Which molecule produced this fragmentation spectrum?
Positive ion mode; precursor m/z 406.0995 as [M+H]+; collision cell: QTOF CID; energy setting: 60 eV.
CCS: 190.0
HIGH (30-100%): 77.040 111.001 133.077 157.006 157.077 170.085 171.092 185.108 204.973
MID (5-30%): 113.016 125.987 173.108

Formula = C19H20ClN3O3S
Smiles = COc1cc(Cl)ccc1S(=O)(=O)N1CCCC1c1nc2ccccc2n1C
